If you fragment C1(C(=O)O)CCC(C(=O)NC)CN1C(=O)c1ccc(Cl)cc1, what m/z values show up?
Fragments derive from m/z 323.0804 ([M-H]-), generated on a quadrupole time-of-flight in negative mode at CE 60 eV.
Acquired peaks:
tall [above 30% of base peak]: 111.0008 [C6H4Cl-] | medium [5-30%]: 108.0454 [C6H6NO-],110.0612 [C6H8NO-],178.0059 [C9H5ClNO-],180.0223 [C9H7ClNO-],204.0599 [C12H11ClN-] | short [below 5%]: 82.0295 [C4H4NO-],96.0471 [C5H6NO-],112.0773 [C6H10NO-],130.0295 [C8H4NO-],153.0116 [C8H6ClO-],169.0550,243.1151 [C14H15N2O2-]
